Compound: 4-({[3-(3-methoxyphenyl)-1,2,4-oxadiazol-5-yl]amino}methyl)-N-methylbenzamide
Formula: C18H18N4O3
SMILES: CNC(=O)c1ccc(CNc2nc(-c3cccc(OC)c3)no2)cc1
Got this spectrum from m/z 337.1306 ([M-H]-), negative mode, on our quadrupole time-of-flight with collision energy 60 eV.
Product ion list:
- over 30%: 134.0611 [C8H8NO-], 118.0298 [C7H4NO-], 104.0381
- 5 to 30%: 188.0829 [C10H10N3O-], 159.0562 [C9H7N2O-], 148.0762 [C9H10NO-], 133.0529, 132.0319 [C7H4N2O-], 131.0620 [C8H7N2-], 130.0547 [C8H6N2-], 117.0352 [C8H5O-], 91.0551 [C7H7-]
- up to 5%: 130.0651 [C9H8N-], 116.0515 [C8H6N-], 115.0434 [C8H5N-], 90.0357 [C6H4N-]
